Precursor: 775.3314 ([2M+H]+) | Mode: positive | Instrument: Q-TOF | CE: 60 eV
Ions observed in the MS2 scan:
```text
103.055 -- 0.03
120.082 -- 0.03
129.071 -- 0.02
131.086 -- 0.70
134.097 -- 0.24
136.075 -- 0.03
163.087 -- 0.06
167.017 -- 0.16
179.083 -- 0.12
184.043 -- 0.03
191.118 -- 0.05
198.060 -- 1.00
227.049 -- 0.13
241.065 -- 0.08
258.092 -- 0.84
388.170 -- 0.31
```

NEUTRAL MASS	387.1617
FORMULA	C20H25N3O3S
FRAGMENTS	258.092 C18H12NO+, 198.060 C9H12NO2S+, 131.086 C10H11+
SMILES	CNS(=O)(=O)c1ccc(C(C)NC(=O)NC2(C)Cc3ccccc3C2)cc1
